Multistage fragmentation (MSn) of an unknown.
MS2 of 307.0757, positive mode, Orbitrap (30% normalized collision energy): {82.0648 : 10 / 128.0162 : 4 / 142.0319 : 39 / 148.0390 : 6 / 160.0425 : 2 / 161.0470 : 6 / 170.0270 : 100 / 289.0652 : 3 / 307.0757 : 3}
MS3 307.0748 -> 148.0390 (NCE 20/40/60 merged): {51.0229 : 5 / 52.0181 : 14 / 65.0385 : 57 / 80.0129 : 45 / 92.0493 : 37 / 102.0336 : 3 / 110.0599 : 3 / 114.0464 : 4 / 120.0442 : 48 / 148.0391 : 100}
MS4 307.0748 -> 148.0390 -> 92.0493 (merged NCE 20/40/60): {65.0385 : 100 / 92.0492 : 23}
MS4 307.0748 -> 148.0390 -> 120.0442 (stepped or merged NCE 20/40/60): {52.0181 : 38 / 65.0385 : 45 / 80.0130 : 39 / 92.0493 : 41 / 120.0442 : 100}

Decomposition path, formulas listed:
C14H15N2O4S+ -(C6H9NO2S)-> C8H6NO2+ -(C2O2)-> C6H6N+
C14H15N2O4S+ -(C6H9NO2S)-> C8H6NO2+ -(CO)-> C7H6NO+
1. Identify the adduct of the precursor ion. [M+H]+
2. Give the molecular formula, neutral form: C14H14N2O4S
3. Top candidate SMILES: Cc1nc(SCC(=O)Nc2ccc3c(c2)OCO3)oc1C
